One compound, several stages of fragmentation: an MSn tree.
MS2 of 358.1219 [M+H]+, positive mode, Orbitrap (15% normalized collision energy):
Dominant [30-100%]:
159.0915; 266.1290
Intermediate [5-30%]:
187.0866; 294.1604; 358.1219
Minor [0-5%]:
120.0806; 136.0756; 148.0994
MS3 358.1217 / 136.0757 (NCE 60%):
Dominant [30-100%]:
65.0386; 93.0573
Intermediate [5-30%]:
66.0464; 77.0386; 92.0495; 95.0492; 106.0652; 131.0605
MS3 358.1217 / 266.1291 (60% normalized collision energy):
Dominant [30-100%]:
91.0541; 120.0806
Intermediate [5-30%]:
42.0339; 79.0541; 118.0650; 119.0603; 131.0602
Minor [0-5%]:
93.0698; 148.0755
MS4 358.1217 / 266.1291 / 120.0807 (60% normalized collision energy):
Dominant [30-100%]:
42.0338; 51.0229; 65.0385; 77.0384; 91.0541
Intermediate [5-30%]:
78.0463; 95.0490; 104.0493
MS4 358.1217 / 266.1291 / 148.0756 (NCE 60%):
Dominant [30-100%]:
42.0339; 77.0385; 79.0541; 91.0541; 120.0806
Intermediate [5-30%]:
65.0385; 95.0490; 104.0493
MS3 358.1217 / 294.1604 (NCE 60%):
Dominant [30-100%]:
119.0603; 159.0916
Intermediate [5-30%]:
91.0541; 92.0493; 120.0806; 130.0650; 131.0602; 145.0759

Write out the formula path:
C18H20N3O3S+, minus C10H10N2O2S gives C8H10NO+
C18H20N3O3S+, minus C2H4O2S gives C16H16N3O+, minus C8H6N2O gives C8H10N+
C18H20N3O3S+, minus C2H4O2S gives C16H16N3O+, minus C7H6N2 gives C9H10NO+
C18H20N3O3S+, minus O2S gives C18H20N3O+
1. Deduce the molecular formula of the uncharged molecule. C18H19N3O3S
2. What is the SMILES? CN(C(=O)CN1c2ccccc2N(C2CC2)S1(=O)=O)c1ccccc1
